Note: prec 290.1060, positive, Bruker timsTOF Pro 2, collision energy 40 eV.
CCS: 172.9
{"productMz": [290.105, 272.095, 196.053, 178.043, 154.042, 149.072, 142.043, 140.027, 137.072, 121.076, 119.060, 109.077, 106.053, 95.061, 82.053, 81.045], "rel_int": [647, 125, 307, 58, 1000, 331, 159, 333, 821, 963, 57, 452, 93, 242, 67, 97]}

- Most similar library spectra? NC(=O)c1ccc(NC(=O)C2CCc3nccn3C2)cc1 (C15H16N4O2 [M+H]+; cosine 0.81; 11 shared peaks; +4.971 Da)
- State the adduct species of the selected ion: [M+H]+
- Exact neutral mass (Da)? 289.0982
- Identify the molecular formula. C15H16ClN3O
- State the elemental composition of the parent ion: C15H17ClN3O+
- Can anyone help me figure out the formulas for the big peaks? 196.053 C10H11ClNO+; 154.042 C8H9ClN+; 149.072 C8H9N2O+; 140.027 C7H7ClN+; 137.072 C7H9N2O+; 121.076 C7H9N2+; 109.077 C6H9N2+; 95.061 C5H7N2+
- Connectivity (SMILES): Cc1cc(NC(=O)C2CCc3nccn3C2)ccc1Cl
